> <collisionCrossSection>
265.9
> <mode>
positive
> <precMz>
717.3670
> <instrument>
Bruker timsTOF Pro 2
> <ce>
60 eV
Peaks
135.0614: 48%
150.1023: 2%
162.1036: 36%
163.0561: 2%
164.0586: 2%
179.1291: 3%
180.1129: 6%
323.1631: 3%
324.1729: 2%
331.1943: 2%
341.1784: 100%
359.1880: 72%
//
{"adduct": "[2M+H]+", "formula": "C19H23FN4O2", "precursor_ion": "C38H47F2N8O4+", "smiles": "Cn1cnnc1C1CC(O)C(CNC(=O)C2(c3ccc(F)cc3)CC2)C1"}
